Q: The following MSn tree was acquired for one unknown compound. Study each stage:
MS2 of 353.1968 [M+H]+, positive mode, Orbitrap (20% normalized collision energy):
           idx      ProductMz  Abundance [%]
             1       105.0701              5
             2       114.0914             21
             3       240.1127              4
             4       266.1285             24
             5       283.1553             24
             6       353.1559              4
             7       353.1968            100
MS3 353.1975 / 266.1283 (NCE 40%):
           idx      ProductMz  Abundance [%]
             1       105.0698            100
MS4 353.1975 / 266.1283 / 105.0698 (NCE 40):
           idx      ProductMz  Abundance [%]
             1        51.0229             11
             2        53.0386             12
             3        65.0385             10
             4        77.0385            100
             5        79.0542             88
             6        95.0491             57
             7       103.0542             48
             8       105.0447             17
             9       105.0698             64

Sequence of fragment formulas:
C20H25N4O2+, minus C4H9NO gives C16H16N3O+, minus C8H7N3O gives C8H9+
Question: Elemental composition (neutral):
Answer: C20H24N4O2
Question: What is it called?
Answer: 2-METHYL-N-(2-{1-[(3-METHYLPHENYL)METHYL]-2-OXO-1H,2H,3H-IMIDAZO[4,5-B]PYRIDIN-3-YL}ETHYL)PROPANAMIDE
Question: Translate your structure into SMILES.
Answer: Cc1cccc(Cn2c(=O)n(CCNC(=O)C(C)C)c3ncccc32)c1
